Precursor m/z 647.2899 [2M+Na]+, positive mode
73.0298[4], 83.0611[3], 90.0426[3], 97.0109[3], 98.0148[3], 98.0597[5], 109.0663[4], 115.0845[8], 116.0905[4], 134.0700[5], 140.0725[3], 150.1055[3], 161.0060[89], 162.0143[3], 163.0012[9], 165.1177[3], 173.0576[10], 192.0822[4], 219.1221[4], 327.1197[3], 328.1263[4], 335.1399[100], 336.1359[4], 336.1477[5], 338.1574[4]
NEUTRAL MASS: 312.1508
FORMULA: C15H24N2O3S
FRAGMENTS: 335.1399 C15H24N2NaO3S+, 98.0597 C5H8NO+, 73.0298 C3H5O2+
GROUPS: alcohol, urea, morpholine, thiophene
SMILES: CC(C)CC(NC(=O)N1CCOC(CO)C1)c1cccs1
NAME: 2-(hydroxymethyl)-N-[3-methyl-1-(thiophen-2-yl)butyl]morpholine-4-carboxamide
INSTRUMENT: Bruker timsTOF Pro 2
COLLISION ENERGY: 60 eV
CCS: 251.8
